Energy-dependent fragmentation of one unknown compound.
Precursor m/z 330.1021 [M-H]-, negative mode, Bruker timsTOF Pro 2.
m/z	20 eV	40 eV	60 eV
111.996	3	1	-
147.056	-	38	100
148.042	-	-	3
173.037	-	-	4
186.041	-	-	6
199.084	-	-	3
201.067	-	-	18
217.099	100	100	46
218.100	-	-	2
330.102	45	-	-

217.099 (C12H13N2O2-) dominates at low energy and 147.056 (C8H7N2O-) at high energy.
Top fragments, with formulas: 217.099 C12H13N2O2-; 201.067 C11H9N2O2-; 147.056 C8H7N2O-. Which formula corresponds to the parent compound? C17H18ClN3O2. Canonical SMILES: Cc1ccc(NC(=O)C(C)C)cc1NC(=O)c1ccncc1Cl.
